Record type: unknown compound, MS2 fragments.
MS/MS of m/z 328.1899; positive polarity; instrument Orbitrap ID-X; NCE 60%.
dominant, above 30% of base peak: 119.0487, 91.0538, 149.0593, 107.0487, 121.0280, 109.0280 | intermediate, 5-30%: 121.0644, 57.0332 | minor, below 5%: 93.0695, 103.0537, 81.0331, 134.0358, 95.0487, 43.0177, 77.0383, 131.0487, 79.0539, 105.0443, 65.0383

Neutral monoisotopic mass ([M+H]+): 328.1899 - 1.0073 = 327.1826 Da
Formula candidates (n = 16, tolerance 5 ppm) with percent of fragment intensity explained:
C14H26N5O2P +0.6 ppm, 100%
C13H22FN7O2 +2.2 ppm, 100%
C20H25NO3 -2.5 ppm, 100%
Tie-break: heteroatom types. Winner C20H25NO3 (-2.5 ppm, RDBE 9); runner-up C14H26N5O2P needs more element kinds.
Fragments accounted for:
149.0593 C9H9O2+, loss of C11H17NO
121.0644 C8H9O+, loss of C12H17NO2
121.0280 C7H5O2+, loss of C13H21NO
119.0487 C8H7O+, loss of C12H19NO2
109.0280 C6H5O2+, loss of C14H21NO
107.0487 C7H7O+, loss of C13H19NO2; hydroxybenzyl
91.0538 C7H7+, loss of C13H19NO3; benzyl/tropylium
We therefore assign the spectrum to CC(C)(C)NCc1ccc(OCC2COc3ccccc3O2)cc1, a compound of formula C20H25NO3.
